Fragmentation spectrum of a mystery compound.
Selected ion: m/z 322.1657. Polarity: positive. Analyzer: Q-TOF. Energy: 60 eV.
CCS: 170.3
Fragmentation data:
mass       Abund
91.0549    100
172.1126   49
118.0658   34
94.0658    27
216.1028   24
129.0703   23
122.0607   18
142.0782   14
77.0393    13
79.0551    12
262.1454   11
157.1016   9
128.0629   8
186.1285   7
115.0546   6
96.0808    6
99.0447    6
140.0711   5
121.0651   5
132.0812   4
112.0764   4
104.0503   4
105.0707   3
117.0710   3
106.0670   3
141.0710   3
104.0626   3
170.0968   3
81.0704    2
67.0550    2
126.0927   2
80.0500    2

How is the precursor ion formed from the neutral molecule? [M+H]+. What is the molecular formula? C17H23NO5. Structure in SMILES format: COCC1(C(=O)O)CCN(C(=O)C(OC)c2ccccc2)CC1.
